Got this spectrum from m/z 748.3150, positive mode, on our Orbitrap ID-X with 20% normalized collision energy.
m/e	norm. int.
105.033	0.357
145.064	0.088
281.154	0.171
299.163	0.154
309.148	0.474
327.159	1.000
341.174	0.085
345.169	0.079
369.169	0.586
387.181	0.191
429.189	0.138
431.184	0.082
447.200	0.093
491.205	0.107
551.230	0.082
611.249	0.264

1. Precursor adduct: [M+NH4]+
2. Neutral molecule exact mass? 730.2837
3. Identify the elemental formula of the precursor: C37H50NO15+
4. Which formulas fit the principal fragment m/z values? 611.249 C33H39O11+, 105.033 C7H5O+
5. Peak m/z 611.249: C33H39O11+
6. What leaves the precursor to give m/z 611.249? C4H11NO4
7. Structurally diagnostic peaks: 105.033 = benzoyl
8. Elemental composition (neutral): C37H46O15
9. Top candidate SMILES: C=C1C(OC(C)=O)C(OC(=O)c2ccccc2)C(OC(C)=O)C(C)(C)C2OC(O)(C(C)C2=O)C2(OC(C)=O)CC(C)C(OC(C)=O)C2C1OC(C)=O
10. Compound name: Kansuinin A
